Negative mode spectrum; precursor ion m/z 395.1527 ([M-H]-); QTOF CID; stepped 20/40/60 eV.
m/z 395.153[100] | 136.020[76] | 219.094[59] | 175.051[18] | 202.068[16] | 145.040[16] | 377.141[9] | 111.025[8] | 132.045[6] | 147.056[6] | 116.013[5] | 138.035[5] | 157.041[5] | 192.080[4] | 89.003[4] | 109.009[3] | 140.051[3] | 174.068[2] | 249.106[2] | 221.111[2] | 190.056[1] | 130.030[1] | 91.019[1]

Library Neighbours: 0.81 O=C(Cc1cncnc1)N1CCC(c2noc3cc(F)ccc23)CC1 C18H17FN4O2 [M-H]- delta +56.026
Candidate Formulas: C21H21FN4O3 (+0.5 ppm), C17H30Cl2N2O4 (+4.3 ppm), C21H21F5N2 (-6.3 ppm), C18H31Cl2FN2S (+7.8 ppm), C26H21FN2O (-9.6 ppm); 122 CHNOPSFCl formulas within 10 ppm
Formula: C21H21FN4O3
Fragments: 219.094 C12H12FN2O-, 202.068 C12H9FNO-, 175.051 C9H7N2O2-, 145.040 C8H5N2O-, 136.020 C7H3FNO-
Smiles: NC(=O)c1ccccc1NCC(=O)N1CCC(c2noc3cc(F)ccc23)CC1
